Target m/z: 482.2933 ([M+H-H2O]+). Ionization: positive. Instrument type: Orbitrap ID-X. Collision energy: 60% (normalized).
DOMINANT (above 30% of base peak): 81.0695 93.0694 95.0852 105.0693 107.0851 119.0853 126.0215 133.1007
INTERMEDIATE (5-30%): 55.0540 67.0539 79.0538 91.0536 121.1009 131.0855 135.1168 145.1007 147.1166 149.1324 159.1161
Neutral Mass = 499.2968
Fragments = 133.1007 C10H13+; 126.0215 C2H8NO3S+; 119.0853 C9H11+; 107.0851 C8H11+; 105.0693 C8H9+; 95.0852 C7H11+; 93.0694 C7H9+; 81.0695 C6H9+
Formula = C26H45NO6S
Rdbe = 5
Class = Lipids and lipid-like molecules > Steroids and steroid derivatives > Bile acids, alcohols and derivatives
Np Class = Terpenoids > Steroids
Groups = amide, alcohol, sulfonic acid, steroid-type tetracycle
Smiles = CC(CCC(=O)NCCS(=O)(=O)O)C1CCC2C3CCC4CC(O)CCC4(C)C3CC(O)C12C
Name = Taurodeoxycholic acid
Reported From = Homo sapiens
